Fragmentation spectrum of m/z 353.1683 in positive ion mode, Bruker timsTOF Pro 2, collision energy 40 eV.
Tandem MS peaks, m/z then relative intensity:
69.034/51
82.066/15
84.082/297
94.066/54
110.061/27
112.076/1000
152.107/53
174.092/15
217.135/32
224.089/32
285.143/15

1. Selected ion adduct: [M+H]+
2. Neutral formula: C18H22F2N2O3
3. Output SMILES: Cc1ccc(NC(=O)C2CCN(C(=O)C3CC3)CC2)cc1OC(F)F
